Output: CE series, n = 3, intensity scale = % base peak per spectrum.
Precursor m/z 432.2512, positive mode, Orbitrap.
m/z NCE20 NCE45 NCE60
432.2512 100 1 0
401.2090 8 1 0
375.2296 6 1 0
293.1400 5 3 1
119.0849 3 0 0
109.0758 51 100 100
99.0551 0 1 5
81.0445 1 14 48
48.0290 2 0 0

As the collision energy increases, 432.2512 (C24H30N7O+) gives way to 109.0758 (C6H9N2+) as the dominant ion.
{"adduct": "[M+H]+", "formula": "C24H29N7O", "name": "CBP/p300-IN-3", "smiles": "CCN(CC)c1ccc(-c2nc3cc(C(=O)NC)ccc3n2Cc2ccn(CC)n2)cn1"}
